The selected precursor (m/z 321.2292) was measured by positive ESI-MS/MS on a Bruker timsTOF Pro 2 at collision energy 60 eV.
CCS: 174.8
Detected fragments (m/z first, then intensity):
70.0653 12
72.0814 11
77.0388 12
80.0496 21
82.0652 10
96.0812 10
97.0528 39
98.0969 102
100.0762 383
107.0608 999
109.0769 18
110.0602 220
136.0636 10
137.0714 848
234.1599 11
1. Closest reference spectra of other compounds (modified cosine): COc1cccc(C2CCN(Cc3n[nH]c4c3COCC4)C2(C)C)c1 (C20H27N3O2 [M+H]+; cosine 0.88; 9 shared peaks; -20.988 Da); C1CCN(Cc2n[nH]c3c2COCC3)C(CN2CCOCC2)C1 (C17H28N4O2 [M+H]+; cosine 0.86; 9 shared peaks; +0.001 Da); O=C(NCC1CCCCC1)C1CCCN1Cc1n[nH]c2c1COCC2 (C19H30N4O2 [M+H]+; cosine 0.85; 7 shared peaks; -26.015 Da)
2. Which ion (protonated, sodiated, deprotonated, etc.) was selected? [M+H]+
3. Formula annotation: C17H28N4O2
4. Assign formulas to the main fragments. 137.0714 C7H9N2O+; 107.0608 C6H7N2+; 100.0762 C5H10NO+
5. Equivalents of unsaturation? 6
6. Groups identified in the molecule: tertiary amine, piperidine, morpholine, pyrazole
7. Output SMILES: C1CC(CN2CCOCC2)CN(Cc2n[nH]c3c2COCC3)C1
